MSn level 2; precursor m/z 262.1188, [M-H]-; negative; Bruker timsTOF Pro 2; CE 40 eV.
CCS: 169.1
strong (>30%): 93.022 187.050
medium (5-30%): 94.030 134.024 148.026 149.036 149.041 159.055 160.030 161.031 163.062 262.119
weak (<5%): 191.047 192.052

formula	C13H17N3O3
fragments	187.050 C10H7N2O2-; 94.030 C5H4NO-; 93.022 C5H3NO-
groups	amide, tertiary amine, pyridine, morpholine, pyrrolidine
smiles	CN1CCOC2CN(C(=O)c3cncc(O)c3)CC21
